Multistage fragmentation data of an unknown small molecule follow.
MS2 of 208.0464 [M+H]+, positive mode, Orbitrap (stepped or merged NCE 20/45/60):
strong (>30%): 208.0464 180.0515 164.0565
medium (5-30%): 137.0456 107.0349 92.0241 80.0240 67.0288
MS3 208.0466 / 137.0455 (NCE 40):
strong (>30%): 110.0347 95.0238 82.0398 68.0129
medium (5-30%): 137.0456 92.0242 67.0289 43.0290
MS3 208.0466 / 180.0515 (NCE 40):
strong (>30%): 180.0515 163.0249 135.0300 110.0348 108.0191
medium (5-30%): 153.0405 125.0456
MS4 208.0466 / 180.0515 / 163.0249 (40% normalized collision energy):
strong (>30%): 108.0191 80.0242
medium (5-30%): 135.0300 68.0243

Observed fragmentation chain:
C7H6N5O3+, minus CO gives C6H6N5O2+, minus H3N gives C6H3N4O2+
{"formula": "C7H5N5O3", "class": "Pteridines and derivatives", "np_class": "Alkaloids > Pseudoalkaloids > pteridine alkaloids", "smiles": "Nc1nc(=O)c2nc(C(=O)O)cnc2[nH]1", "name": "pterin-6-carboxylic acid", "reported_from": "Capsicum annuum"}
